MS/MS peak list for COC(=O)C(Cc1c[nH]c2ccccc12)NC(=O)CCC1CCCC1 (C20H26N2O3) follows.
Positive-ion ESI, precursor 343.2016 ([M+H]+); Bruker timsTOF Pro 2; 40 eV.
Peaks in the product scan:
    79.055,19% <C6H7+>
    107.087,10% <C8H11+>
    130.066,9% <C9H8N+>
    132.082,24% <C9H10N+>
    159.093,59% <C10H11N2+>
    160.077,100% <C10H10NO+>
    170.061,18% <C11H8NO+>
    202.087,41% <C12H12NO2+>
